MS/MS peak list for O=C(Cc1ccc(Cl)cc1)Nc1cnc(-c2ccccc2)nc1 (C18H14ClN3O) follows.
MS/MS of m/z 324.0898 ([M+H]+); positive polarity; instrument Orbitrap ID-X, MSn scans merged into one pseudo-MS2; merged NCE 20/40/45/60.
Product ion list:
> 30 %:
145.076,172.087,324.090
5–30 %:
42.034,104.049,125.015,173.071,198.066
